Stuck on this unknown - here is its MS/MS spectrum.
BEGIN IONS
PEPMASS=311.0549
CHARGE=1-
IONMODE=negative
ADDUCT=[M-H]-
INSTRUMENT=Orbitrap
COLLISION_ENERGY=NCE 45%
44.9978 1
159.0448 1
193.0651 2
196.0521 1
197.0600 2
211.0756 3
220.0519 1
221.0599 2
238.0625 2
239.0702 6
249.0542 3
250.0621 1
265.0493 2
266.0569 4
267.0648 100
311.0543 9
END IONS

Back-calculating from [M-H]-, 311.0549 + 1.0073 yields a neutral mass of 312.0622 Da.
For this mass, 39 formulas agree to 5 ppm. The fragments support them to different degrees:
C6H16F3N4O3PS -3.5 ppm, 100%
C17H12O6 -3.9 ppm, 100%
C8H14FN4O6P -4.2 ppm, 100%
Parsimony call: C17H12O6 (-3.9 ppm, RDBE 12) beats C8H14FN4O6P, which covers the fragments equally but needs more heteroatom kinds.
Fragment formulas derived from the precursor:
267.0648 C16H11O4-, loss of carbon dioxide (CO2)
266.0569 C16H10O4-, loss of CHO2
239.0702 C15H11O3-, loss of C2O3
Annotation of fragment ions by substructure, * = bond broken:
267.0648 *c1cc(-c2ccc(O)c(O)c2)c2cc(O)c(O)cc2c1
266.0569 *c1cc(-c2ccc(O)c(O)c2)c2cc(O)c(O)cc2c1
Chemical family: Benzenoids > Naphthalenes > Naphthalenecarboxylic acids and derivatives
This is KS IV (C17H12O6): c1c(O)c(O)cc2c(-c3ccc(O)c(O)c3)cc(C(=O)O)cc12
